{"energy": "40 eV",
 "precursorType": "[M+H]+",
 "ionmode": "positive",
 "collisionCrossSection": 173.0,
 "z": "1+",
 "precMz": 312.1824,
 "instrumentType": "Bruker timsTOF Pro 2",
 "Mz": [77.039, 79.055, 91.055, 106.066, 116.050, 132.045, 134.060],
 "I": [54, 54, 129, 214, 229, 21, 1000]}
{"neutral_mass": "311.1746", "precursor_ion": "C17H22N5O+", "fragments": "134.060 C8H8NO+; 116.050 C8H6N+; 106.066 C7H8N+; 91.055 C7H7+; 79.055 C6H7+; 77.039 C6H5+", "diagnostic_ions": "77.039 = phenyl", "formula": "C17H21N5O", "rdbe": "10", "groups": "amide; aniline nitrogen; benzene ring; piperazine", "smiles": "CNc1ccccc1C(=O)N1CCN(c2nccnc2C)CC1"}
